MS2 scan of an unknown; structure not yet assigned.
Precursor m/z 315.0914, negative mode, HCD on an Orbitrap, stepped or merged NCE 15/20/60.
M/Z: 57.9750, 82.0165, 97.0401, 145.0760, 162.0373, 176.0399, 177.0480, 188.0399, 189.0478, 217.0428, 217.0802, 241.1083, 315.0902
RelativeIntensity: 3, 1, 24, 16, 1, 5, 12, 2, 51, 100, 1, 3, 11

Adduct [M-H]- -> M = 315.0914 + 1.0073 = 316.0987 Da
Mass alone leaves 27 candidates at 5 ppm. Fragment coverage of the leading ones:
C13H18FN2O4P -0.5 ppm, 96%
C8H19ClFN6O2P +2.2 ppm, 98%
C15H16N4O2S -2.3 ppm, 99%
C7H18ClFN8OS -3.2 ppm, 100%
Fragment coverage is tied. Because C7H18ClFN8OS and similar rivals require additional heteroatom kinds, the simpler C15H16N4O2S is chosen (-2.3 ppm; RDBE 10).
Annotated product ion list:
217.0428 C11H9N2OS-, loss of C4H6N2O
189.0478 C10H9N2S-, loss of C5H6N2O2
177.0480 C9H9N2S-, loss of C6H6N2O2
176.0399 C9H8N2S-, loss of C6H7N2O2
145.0760 C9H9N2-, loss of C6H6N2O2S
97.0401 C4H5N2O-, loss of C11H10N2OS
Candidate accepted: Cc1cc(NC(=O)CSc2nc3cc(C)c(C)cc3[nH]2)no1, C15H16N4O2S.
